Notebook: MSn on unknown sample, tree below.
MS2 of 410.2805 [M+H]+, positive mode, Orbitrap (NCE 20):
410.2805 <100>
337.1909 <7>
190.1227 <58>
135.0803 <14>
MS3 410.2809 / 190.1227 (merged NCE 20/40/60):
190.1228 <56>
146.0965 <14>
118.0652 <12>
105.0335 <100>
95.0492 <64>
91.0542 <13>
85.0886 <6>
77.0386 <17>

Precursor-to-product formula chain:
C25H36N3O2+, minus C13H20N2O gives C12H16NO+
formula: C25H35N3O2
smiles: CCN(CC)Cc1ccc(C(=O)N(CCc2ccccc2OC)C2CCNC2)cc1
